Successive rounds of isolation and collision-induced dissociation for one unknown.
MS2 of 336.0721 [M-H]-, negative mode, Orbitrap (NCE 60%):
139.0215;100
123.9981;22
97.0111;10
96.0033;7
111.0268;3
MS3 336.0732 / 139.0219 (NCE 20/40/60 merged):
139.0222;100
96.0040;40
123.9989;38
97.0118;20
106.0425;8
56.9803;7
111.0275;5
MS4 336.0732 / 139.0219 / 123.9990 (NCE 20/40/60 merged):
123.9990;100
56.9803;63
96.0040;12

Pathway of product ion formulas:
C16H18NO3S2-, minus C9H11NO2S gives C7H7OS-, minus CH3 gives C6H4OS-
Composition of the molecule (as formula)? C16H19NO3S2
Molecular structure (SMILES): CC(=O)c1ccc(CCNS(=O)(=O)CCc2ccccc2)s1
